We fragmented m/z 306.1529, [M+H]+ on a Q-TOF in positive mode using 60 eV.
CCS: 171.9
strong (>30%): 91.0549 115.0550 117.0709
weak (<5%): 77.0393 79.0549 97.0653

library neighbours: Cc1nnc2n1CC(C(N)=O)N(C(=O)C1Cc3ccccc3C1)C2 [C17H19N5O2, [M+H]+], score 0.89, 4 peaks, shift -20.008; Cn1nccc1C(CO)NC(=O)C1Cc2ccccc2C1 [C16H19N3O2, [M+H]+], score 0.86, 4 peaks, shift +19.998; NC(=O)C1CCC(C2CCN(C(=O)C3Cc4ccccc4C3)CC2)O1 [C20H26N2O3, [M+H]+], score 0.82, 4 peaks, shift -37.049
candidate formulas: C17H23NO2S (+2.2 ppm), C14H21F2NO4 (+5.8 ppm), C10H20FN7OS (+7.3 ppm); 23 CHNOPSFCl formulas within 10 ppm
formula: C17H23NO2S
smiles: CSC1(CNC(=O)C2(c3ccccc3)CC2)CCOCC1
